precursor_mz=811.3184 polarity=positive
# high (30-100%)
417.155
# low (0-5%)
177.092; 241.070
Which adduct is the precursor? [2M+Na]+
Based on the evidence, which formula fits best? C21H22N4O4
Structure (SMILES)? CCC(NC(=O)CCc1nc(-c2ccccn2)no1)c1ccc2c(c1)OCCO2
Instrument: Bruker timsTOF Pro 2
CE: 20/40/60 eV combined
Collision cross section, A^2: 268.7
